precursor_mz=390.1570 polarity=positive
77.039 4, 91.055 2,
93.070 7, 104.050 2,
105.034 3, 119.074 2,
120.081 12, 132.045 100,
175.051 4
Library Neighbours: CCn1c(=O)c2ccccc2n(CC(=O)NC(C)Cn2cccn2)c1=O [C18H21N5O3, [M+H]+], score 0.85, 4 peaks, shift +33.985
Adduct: [M+H]+
Formula: C21H19N5O3
Groups: amide, benzene ring, imidazole, pyrimidine
Smiles: O=C(Cn1c(=O)[nH]c(=O)c2ccccc21)NCc1ccc(Cn2ccnc2)cc1
Instrument: Bruker timsTOF Pro 2
Collision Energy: 60 eV
Ccs: 180.3
